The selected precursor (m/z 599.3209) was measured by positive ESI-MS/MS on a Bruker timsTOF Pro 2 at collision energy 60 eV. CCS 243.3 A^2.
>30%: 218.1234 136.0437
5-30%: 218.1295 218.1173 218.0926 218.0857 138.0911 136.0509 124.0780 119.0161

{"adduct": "[2M+H]+", "formula": "C15H25NO3S", "name": "N-cyclohexyl-N-(1,1-dioxo-1lambda6-thiolan-3-yl)pent-4-enamide", "smiles": "C=CCCC(=O)N(C1CCCCC1)C1CCS(=O)(=O)C1"}
